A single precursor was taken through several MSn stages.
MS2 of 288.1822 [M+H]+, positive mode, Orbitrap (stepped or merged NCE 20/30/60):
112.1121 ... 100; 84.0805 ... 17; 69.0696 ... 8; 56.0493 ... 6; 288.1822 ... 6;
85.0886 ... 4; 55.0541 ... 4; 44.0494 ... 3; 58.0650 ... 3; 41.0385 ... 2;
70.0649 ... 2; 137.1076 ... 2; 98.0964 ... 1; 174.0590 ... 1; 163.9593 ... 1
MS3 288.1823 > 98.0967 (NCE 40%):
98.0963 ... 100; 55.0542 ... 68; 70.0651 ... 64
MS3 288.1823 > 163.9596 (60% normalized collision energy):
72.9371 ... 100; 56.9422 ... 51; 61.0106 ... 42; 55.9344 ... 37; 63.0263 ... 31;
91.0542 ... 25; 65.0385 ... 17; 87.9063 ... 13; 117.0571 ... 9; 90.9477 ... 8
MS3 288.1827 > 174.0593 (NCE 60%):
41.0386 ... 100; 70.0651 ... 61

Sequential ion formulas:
C15H22N5O+ -(C9H10N4O)-> C6H12N+
1. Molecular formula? C15H21N5O
2. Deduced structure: OCc1cccc(-c2cn(CCN3CCCCC3)nn2)n1
